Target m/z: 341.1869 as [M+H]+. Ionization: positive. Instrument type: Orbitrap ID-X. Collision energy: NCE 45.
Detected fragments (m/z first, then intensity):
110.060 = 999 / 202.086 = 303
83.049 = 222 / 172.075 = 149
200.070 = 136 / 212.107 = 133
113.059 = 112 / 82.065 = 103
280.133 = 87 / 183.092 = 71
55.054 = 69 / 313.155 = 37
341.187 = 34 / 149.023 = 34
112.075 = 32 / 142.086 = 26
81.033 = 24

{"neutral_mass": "340.1787", "formula": "C20H24N2O3", "smiles": "COCC1(C(=O)Nc2ccc(Oc3ccc(C)cc3)cc2)CCNC1"}
